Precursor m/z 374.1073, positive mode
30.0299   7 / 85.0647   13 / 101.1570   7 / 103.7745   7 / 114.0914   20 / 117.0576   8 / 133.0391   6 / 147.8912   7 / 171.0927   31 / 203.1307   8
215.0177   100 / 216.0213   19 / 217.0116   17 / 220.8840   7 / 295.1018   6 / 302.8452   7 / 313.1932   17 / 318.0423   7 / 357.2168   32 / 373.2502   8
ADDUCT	[M+H]+
FORMULA	C16H20FNO6S
FRAGMENTS	215.0177 C9H8FO3S+, 114.0914 C6H12NO+, 85.0647 C5H9O+
SMILES	O=C(c1cc(S(=O)(=O)CC)ccc1F)N(CC(=O)O)C1CCOCC1
INSTRUMENT	Bruker timsTOF Pro 2
COLLISION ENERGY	40 eV
CCS	198.9
